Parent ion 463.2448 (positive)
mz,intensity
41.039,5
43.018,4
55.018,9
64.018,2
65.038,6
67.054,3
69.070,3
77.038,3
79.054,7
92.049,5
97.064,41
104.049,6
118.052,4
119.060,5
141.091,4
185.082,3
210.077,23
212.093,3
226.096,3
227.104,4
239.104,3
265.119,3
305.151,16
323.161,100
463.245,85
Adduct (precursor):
[M+H]+
What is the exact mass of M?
462.2379
Identify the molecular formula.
C25H30N6O3
Annotated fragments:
323.161 C17H19N6O+, 210.077 C11H8N5+, 97.064 C6H9O+
Resolved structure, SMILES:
Nc1ccc(-c2nc(N3CC4CCC(C3)O4)c3cnn(C4CCC5(CC4)OCCO5)c3n2)cc1
Instrument:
Orbitrap ID-X, MSn scans merged into one pseudo-MS2
CE:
stepped or merged NCE 20/40/60
